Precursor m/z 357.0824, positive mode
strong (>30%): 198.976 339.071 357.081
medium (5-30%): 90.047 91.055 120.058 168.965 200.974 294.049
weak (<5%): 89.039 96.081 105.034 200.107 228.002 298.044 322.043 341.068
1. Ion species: [M+H]+
2. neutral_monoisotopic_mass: 356.0736
3. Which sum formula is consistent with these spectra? C15H21BrN2O3
4. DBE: 6
5. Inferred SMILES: C1N(Cc2cc(OC)ccc2Br)CCCC1(O)CC(N)=O
6. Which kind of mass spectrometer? Bruker timsTOF Pro 2
7. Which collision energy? 20/40/60 eV combined
8. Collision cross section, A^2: 169.8
